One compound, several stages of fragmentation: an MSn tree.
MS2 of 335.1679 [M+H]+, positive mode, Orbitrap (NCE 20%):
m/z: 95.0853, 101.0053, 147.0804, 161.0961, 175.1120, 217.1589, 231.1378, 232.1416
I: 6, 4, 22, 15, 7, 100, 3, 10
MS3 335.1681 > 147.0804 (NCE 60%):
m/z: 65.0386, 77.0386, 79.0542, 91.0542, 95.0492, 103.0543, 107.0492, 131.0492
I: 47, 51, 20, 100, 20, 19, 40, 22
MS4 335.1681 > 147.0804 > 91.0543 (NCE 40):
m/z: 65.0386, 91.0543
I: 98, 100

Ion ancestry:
C19H27O3S+ -(C9H16O2S)-> C10H11O+ -(C3H4O)-> C7H7+
1. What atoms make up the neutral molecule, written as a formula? C19H26O3S
2. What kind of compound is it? Prenol lipids / Sesquiterpenoids
3. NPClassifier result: Terpenoids > Sesquiterpenoids > Eremophilane sesquiterpenoids
4. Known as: Ues7BS5jmk
5. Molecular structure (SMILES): C1=C2CCC(OC(=O)C=CSC)C(C)C2(C)CC(=C(C)C)C1=O
6. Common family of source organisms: Asteraceae
